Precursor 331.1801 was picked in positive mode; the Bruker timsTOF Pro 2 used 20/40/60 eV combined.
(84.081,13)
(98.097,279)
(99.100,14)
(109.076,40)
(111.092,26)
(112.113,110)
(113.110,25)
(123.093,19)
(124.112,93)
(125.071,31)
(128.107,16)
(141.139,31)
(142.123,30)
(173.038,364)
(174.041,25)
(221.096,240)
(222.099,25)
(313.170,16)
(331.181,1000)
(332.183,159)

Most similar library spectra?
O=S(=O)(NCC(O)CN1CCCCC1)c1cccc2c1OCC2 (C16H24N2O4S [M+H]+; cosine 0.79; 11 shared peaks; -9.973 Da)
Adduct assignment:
[M+H]+
Assigned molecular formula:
C14H26N4O3S
Top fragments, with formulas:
221.096 C8H17N2O3S+; 124.112 C8H14N+; 112.113 C7H14N+; 109.076 C6H9N2+; 98.097 C6H12N+
Detected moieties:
alcohol; tertiary amine; sulfonamide; piperidine; pyrazole
Structure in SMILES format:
Cc1nn(C)c(C)c1S(=O)(=O)NCC(O)CN1CCCCC1
